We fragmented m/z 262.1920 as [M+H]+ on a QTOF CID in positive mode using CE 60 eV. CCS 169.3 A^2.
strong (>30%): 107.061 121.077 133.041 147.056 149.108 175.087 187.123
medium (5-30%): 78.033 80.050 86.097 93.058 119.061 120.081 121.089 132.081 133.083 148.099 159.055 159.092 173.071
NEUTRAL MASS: 261.1841
PRECURSOR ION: C15H24N3O+
FORMULA: C15H23N3O
GROUPS: amide, primary amine, pyridine
SMILES: CCCC(C)(N)C(=O)Nc1cnc2c(c1)CCCC2
